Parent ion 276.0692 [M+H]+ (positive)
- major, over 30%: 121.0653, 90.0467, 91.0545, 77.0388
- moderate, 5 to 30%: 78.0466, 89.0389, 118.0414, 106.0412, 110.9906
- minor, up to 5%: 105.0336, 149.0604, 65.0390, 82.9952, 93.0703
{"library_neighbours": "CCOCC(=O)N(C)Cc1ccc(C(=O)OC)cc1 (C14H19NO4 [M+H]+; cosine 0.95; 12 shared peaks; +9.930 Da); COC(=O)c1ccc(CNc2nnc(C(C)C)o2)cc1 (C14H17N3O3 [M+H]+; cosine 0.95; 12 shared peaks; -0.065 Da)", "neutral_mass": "275.0616", "formula": "C14H13NO3S", "fragments": "121.0653 C8H9O+, 91.0545 C7H7+, 90.0467 C7H6+, 78.0466 C6H6+, 77.0388 C6H5+", "smiles": "COC(=O)c1ccc(CNC(=O)c2ccsc2)cc1", "instrument": "Bruker timsTOF Pro 2", "collision_energy": "60 eV", "ccs": "167.3"}
